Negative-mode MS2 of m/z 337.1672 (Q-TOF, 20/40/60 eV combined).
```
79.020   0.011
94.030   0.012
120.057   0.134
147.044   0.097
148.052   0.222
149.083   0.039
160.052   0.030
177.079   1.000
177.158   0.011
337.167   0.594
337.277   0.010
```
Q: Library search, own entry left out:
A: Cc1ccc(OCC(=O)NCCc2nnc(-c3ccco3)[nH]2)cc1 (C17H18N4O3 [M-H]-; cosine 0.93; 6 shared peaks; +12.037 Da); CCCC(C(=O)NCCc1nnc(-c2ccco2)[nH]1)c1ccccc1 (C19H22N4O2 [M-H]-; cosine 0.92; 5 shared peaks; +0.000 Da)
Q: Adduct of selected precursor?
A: [M-H]-
Q: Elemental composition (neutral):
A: C19H22N4O2
Q: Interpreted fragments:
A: 177.079 C8H9N4O-; 148.052 C7H6N3O-; 120.057 C6H6N3-
Q: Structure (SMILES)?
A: CC(C)(CC(=O)NCCc1nnc(-c2ccco2)[nH]1)c1ccccc1
